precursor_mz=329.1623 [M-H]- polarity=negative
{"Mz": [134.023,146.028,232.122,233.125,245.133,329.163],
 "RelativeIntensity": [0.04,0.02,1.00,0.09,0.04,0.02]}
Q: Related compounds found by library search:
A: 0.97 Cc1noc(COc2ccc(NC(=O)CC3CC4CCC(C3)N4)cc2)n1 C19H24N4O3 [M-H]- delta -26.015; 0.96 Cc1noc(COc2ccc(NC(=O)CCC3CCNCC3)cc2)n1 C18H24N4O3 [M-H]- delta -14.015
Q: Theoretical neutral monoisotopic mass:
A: 330.1692
Q: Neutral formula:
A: C17H22N4O3
Q: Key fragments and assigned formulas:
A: 245.133 C14H17N2O2-
Q: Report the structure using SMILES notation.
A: Cc1noc(COc2ccc(NC(=O)CCC3CCNC3)cc2)n1
Q: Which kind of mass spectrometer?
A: Bruker timsTOF Pro 2
Q: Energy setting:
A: 20 eV
Q: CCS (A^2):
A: 186.2
